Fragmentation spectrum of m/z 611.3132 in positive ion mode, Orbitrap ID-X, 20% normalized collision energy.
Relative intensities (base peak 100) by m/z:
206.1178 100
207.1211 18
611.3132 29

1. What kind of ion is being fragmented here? [M+H]+
2. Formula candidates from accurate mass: C25H52ClFN2O9S (-1.1 ppm), C37H42N2O6 (+2.7 ppm), C35H44F2N2O3S (+3.0 ppm), C31H43N6O5P (+4.4 ppm), C29H45F2N6O2PS (+4.7 ppm); 243 CHNOPSFCl formulas within 5 ppm
3. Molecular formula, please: C37H42N2O6
4. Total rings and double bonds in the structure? 18
5. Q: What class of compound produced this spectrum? Isoquinolines and derivatives / Benzylisoquinolines
6. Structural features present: phenol; methoxy; tertiary amine; benzene ring
7. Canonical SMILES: C(c1ccc(O)cc1)C1c2cc(Oc3cc(CC4c5cc(OC)c(OC)cc5CCN4C)ccc3O)c(OC)cc2CCN1C
8. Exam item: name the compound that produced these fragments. Liensinine
9. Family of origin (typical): Nelumbonaceae
